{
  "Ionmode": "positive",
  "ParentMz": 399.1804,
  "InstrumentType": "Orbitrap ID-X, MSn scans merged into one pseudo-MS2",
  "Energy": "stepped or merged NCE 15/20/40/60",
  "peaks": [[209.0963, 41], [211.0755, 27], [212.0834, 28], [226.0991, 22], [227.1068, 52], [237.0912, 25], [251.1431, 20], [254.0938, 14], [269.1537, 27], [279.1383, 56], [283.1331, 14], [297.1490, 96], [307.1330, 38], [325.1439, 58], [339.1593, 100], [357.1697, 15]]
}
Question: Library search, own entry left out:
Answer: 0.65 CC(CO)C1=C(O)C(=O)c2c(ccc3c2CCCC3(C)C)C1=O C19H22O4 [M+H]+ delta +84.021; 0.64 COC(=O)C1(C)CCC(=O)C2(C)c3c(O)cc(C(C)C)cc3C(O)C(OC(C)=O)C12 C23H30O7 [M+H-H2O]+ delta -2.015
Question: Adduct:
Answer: [M+H-H2O]+
Question: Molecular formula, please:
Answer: C23H28O7
Question: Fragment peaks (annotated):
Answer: 339.1593 C21H23O4+, 325.1439 C20H21O4+, 297.1490 C19H21O3+
Question: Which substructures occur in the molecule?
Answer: ester; ketone; phenol; alcohol; methoxy; benzene ring
Question: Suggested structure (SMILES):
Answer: COC(=O)C1(C)C(=O)C=CC2(C)c3c(O)cc(C(C)C)cc3C(O)C(OC(C)=O)C12
